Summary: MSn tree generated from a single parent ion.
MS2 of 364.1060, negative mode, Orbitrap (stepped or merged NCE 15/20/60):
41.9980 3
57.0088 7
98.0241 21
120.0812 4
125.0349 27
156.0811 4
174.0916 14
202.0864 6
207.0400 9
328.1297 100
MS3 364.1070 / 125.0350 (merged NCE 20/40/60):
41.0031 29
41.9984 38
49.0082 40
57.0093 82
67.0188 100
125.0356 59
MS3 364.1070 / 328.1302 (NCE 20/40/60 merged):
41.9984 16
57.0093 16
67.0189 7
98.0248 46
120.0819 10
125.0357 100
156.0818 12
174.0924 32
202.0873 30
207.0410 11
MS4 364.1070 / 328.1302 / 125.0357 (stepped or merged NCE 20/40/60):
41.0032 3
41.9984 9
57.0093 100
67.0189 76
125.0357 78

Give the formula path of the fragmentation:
C17H19ClN3O4-, minus C12H14ClNO2 gives C5H5N2O2-
C17H19ClN3O4-, minus ClH gives C17H18N3O4-, minus C12H13NO2 gives C5H5N2O2-
Adduct	[M+Cl]-
Formula	C17H19N3O4
Smiles	Cc1ccc(NC(=O)CCC(=O)NNC(=O)c2ccco2)c(C)c1
